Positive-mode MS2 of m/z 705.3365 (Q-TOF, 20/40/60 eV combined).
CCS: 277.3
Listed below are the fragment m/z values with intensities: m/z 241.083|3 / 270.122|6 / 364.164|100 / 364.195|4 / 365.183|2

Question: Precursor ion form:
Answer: [2M+Na]+
Question: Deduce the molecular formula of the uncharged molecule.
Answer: C19H23N3O3
Question: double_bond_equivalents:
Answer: 10
Question: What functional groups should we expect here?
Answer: amide; pyridine; morpholine; furan
Question: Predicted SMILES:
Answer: O1CCN(c2ccnc(C(=O)N(C3CC3)C(C)c3ccco3)c2)CC1
